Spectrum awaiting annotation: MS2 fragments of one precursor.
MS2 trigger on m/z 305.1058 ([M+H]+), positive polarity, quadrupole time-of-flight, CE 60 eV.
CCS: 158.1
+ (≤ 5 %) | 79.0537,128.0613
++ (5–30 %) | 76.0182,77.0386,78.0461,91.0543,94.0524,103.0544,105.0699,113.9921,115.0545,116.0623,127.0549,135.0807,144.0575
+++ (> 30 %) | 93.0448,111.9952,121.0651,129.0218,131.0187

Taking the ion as [M+H]+, the neutral mass is 305.1058 - 1.0073 = 304.0985 Da.
Formula: C16H17ClN2O2, +2.2 ppm, RDBE 9 (one of 54 candidates at 10 ppm).
Reading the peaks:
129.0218 C5H6ClN2+, loss of C11H12O2
121.0651 C8H9O+, loss of C8H9ClN2O; methoxybenzyl
111.9952 C5H3ClN+, loss of C11H15NO2
105.0699 C8H9+, loss of C8H9ClN2O2
94.0524 C5H6N2+, loss of C11H12ClO2
93.0448 C5H5N2+, loss of C11H13ClO2
91.0543 C7H7+, loss of C9H11ClN2O2; benzyl/tropylium
77.0386 C6H5+, loss of C10H13ClN2O2; phenyl
76.0182 C5H2N+, loss of C11H16ClNO2
Likely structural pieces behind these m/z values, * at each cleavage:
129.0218 *Nc1ncccc1Cl
121.0651 *Cc1ccc(OC)cc1
111.9952 *c1ncccc1Cl
105.0699 *CCc1ccc(*)cc1
The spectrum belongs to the C16H17ClN2O2 compound COc1ccc(CCCC(=O)Nc2ncccc2Cl)cc1.
